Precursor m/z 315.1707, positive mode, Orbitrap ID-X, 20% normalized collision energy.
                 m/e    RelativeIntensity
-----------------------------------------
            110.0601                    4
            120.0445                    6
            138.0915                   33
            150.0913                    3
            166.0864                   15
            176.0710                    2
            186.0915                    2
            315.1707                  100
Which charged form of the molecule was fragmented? [M+H]+
Mass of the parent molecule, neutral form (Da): 314.1630
Q: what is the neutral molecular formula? C18H22N2O3
Q: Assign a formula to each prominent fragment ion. 166.0864 C9H12NO2+, 138.0915 C8H12NO+, 120.0445 C7H6NO+
Annotated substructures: amide, benzene ring
Proposed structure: CCc1noc(CC)c1CC(=O)N1c2ccccc2OCC1C
